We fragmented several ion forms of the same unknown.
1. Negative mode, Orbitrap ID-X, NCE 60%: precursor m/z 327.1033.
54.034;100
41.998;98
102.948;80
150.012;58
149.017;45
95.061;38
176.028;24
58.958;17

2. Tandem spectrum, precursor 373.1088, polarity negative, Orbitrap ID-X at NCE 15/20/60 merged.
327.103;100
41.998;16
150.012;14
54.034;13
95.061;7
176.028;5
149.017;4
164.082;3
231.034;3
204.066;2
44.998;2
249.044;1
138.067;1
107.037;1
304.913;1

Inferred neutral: 328.1106 from 327.1033 as [M-H]-, 328.1106 from 373.1088 as [M+HCOO]-
Formula: C15H16N6OS
Fragments: from the [M+HCOO]- precursor, 327.103 C15H15N6OS-; 95.061 C5H7N2-; 54.034 C3H4N-; 41.998 CNO-
Smiles: Cc1cc(C(=O)NC2CN(c3ncnc4ccsc34)C2)n(C)n1
